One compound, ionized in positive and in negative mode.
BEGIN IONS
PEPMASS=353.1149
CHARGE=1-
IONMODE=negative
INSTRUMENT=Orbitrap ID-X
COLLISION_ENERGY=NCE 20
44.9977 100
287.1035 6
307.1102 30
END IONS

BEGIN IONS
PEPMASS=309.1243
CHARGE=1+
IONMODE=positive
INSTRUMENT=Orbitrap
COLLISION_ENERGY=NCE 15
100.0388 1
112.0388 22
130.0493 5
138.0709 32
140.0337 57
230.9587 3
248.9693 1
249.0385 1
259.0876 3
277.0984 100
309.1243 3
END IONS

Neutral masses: 308.1167 from 353.1149 as [M+HCOO]-, 308.1170 from 309.1243 as [M+H]+.
Formula: C15H17FN2O4
Fragments: from the [M+H]+ precursor, 277.0984 C14H14FN2O3+, 140.0337 C6H6NO3+, 138.0709 C8H9FN+, 112.0388 C5H6NO2+
Smiles: COC(CNC(=O)CN1C(=O)CCC1=O)c1cccc(F)c1
